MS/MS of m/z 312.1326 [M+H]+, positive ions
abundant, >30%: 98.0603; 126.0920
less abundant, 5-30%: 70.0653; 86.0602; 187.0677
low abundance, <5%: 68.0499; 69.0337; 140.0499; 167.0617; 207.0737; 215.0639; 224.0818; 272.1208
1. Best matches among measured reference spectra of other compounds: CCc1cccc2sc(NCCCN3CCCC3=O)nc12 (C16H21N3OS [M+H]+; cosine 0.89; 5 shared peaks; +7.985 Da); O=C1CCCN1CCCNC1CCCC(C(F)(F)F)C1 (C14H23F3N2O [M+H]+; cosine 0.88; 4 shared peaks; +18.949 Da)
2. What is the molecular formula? C15H16F3N3O
3. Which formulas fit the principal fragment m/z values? 272.1208 C15H15FN3O+, 126.0920 C7H12NO+, 98.0603 C5H8NO+, 86.0602 C4H8NO+, 70.0653 C4H8N+, 69.0337 C4H5O+
4. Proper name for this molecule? 3-{[3-(2-oxopyrrolidin-1-yl)propyl]amino}-4-(trifluoromethyl)benzonitrile
5. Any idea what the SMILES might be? N#Cc1ccc(C(F)(F)F)c(NCCCN2CCCC2=O)c1
6. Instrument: Bruker timsTOF Pro 2
7. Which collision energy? 40 eV
8. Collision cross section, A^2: 167.5
